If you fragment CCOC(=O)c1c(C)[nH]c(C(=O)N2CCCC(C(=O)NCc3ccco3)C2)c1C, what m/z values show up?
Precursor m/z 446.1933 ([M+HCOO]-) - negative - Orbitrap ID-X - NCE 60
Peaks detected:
m/z	relative abundance	annotation
41.998	19	CNO-
94.066	10	C6H8N-
96.045	11	C5H6NO-
98.061	2	C5H8NO-
110.060	4	C6H8NO-
127.087	2	C6H11N2O-
137.071	21	C7H9N2O-
138.055	4	C7H8NO2-
166.086	57	C9H12NO2-
178.086	5	C10H12NO2-
181.061	11	C8H9N2O3-
191.082	5	C10H11N2O2-
207.113	10	C11H15N2O2-
209.092	100	C10H13N2O3-
235.108	3	C12H15N2O3-
